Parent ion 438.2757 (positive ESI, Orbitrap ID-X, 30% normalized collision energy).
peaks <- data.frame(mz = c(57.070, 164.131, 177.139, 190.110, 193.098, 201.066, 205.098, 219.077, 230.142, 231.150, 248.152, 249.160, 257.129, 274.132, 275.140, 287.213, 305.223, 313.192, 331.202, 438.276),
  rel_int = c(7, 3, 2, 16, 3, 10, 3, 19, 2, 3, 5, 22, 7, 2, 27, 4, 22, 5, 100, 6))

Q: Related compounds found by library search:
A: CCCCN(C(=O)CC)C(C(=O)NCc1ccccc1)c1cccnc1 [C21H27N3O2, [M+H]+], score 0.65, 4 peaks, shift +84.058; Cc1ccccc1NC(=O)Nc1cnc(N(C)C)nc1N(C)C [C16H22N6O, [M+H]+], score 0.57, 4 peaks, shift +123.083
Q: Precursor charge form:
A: [M+H]+
Q: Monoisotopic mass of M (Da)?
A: 437.2678
Q: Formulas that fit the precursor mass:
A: C21H38F3N3OS (-0.8 ppm), C26H35N3O3 (+1.3 ppm), C23H39ClF3NO (+2.7 ppm); 31 CHNOPSFCl formulas within 5 ppm
Q: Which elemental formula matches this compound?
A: C26H35N3O3
Q: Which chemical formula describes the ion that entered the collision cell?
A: C26H36N3O3+
Q: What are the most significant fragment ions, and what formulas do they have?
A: 331.202 C19H27N2O3+; 305.223 C18H29N2O2+; 275.140 C15H19N2O3+; 249.160 C14H21N2O2+; 219.077 C11H11N2O3+
Q: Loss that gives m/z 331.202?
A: C7H9N
Q: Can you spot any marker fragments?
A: 57.070 = butyl cation
Q: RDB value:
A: 11
Q: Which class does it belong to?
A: Benzene and substituted derivatives / N-phenylureas
Q: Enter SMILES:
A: Cc1ccc(NC(=O)Nc2cc(C3CC3C(=O)O)ccc2N(CC(C)C)CC(C)C)cc1
Q: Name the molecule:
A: IDO-IN-4
